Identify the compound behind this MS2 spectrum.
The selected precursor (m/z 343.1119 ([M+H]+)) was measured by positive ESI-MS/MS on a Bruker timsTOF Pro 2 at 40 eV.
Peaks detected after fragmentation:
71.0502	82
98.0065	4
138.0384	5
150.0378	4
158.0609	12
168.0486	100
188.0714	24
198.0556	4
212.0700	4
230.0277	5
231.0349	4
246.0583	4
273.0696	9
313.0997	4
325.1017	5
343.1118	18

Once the [M+H]+ adduct is accounted for, M = 343.1119 - 1.0073 = 342.1046 Da.
Mass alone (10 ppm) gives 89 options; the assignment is C18H18N2O3S, error +2.4 ppm, RDBE 11.
So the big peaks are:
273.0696 C14H13N2O2S+, loss of C4H6O
188.0714 C11H10NO2+, loss of C7H9NOS
168.0486 C8H10NOS+, loss of C10H9NO2
158.0609 C10H8NO+, loss of C8H11NO2S
71.0502 C4H7O+, loss of C14H12N2O2S
Annotated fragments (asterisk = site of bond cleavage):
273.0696 *c1nc(COc2ccnc3cc(OC)ccc23)cs1
188.0714 *COc1ccnc2cc(OC)ccc12
168.0486 *Cc1csc(C2CCCO2)n1
158.0609 *c1ccnc2cc(OC)ccc12
Identified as COc1ccc2c(OCc3csc(C4CCCO4)n3)ccnc2c1 (molecular formula C18H18N2O3S).
